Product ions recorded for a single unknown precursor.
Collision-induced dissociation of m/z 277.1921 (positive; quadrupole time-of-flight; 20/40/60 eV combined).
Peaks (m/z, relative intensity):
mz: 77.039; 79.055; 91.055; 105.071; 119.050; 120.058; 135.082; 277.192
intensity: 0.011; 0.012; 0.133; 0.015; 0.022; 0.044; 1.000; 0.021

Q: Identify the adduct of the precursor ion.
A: [M+H]+
Q: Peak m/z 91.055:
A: C7H7+
Q: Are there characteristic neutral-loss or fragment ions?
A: 91.055 = benzyl/tropylium
Q: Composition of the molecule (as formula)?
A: C16H24N2O2
Q: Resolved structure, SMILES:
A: CN(Cc1ccc(OC)c(C)c1)C(=O)C1CCCC1N
